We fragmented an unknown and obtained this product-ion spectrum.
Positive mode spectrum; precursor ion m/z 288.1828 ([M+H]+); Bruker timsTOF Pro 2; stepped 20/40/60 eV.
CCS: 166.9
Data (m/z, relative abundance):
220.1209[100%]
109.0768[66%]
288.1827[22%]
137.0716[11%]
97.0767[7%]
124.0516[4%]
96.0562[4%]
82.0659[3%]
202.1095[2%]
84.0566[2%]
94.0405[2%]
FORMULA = C15H21N5O
SMILES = Cc1cc(C)n(CC(=O)Nc2ccnn2C2CCCC2)n1
